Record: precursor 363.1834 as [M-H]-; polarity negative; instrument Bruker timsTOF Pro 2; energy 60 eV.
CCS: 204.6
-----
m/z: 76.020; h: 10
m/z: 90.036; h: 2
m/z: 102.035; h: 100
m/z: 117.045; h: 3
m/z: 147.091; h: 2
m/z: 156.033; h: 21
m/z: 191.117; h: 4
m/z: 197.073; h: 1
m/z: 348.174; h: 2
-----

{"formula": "C21H24N4O2", "fragments": "156.033 C9H4N2O-; 102.035 C7H4N-; 76.020 C5H2N-", "smiles": "c1cc(C(C)NC(=O)c2ccc(N3CC(C)OC(C)C3)nc2)ccc1C#N"}
